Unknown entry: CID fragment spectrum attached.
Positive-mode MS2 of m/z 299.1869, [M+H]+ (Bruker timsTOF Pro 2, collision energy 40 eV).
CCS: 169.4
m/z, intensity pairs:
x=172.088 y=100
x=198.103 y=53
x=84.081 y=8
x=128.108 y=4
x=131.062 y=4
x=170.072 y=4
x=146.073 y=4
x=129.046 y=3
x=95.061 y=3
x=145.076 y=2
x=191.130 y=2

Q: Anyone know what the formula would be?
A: C17H22N4O
Q: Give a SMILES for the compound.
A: c1ccc2c(N3CCN(CC4CCOC4)CC3)nncc2c1
Q: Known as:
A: 1-{4-[(oxolan-3-yl)methyl]piperazin-1-yl}phthalazine
